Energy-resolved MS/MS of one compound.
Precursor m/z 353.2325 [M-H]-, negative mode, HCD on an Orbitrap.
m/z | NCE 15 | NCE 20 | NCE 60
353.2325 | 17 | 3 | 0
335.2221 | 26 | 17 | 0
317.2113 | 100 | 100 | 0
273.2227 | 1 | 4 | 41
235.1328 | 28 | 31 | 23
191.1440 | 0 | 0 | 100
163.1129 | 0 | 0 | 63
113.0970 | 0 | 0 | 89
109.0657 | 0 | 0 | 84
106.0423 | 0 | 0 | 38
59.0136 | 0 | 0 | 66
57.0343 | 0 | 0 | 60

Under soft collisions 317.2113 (C20H29O3-) leads; under hard collisions 191.1440 (C13H19O-) leads.
1. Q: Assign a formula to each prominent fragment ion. 335.2221 C20H31O4-, 317.2113 C20H29O3-, 273.2227 C19H29O-, 235.1328 C14H19O3-, 191.1440 C13H19O-, 163.1129 C11H15O-, 113.0970 C7H13O-, 109.0657 C7H9O-
2. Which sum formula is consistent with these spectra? C20H34O5
3. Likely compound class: Lipids and lipid-like molecules > Fatty Acyls
4. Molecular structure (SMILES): CCCCCC(O)C=CC1C(O)CC(=O)C1CCCCCCC(=O)O
5. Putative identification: alprostadil
